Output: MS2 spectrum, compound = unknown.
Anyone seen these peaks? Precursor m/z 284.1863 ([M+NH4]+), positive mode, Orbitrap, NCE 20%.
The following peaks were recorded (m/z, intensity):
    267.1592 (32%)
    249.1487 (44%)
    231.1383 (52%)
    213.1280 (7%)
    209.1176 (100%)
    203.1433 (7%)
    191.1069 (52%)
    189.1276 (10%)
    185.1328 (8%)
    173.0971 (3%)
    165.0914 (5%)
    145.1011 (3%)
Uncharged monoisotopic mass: 266.1518. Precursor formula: C15H26NO4+. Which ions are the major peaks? 267.1592 C15H23O4+; 249.1487 C15H21O3+; 231.1383 C15H19O2+; 209.1176 C12H17O3+; 191.1069 C12H15O2+. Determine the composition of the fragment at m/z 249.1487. C15H21O3+. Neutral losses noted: H3N (ammonia from the adduct) to 267.1592. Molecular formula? C15H22O4. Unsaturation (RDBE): 5. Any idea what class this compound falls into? Alcohols and polyols. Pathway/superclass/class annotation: Terpenoids > Sesquiterpenoids. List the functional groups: carboxylic acid; ketone; alcohol. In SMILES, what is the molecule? C=C(C(=O)O)C1CCC2(C)CCC(O)C2(C(C)=O)C1. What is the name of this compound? Cyperanic acid. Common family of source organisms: Asteraceae.
